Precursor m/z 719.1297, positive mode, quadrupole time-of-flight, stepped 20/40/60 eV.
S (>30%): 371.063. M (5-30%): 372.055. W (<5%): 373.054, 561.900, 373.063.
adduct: [2M+Na]+
formula: C15H16N4O2S2
precursor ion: C30H32N8NaO4S4+
